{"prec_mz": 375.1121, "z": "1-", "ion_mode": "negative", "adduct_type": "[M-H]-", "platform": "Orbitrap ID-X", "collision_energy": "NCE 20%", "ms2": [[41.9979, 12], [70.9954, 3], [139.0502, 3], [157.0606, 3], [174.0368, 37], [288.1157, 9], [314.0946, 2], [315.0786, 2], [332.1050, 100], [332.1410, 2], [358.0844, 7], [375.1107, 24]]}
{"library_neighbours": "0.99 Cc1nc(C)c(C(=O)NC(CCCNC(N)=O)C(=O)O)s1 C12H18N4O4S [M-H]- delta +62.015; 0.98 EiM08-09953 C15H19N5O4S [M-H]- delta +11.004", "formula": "C17H20N4O4S", "fragments": "332.1050 C16H18N3O3S-, 174.0368 C10H8NS-, 41.9979 CNO-", "diagnostic_ions": "41.9979 = cyanate", "rdbe": "10", "name": "EiM08-03954", "smiles": "Cc1nc(-c2ccccc2)sc1C(=O)NC(CCCNC(N)=O)C(=O)O"}
